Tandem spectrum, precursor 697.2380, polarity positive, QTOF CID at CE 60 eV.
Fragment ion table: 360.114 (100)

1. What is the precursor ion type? [2M+Na]+
2. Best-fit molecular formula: C16H17F2N3O3
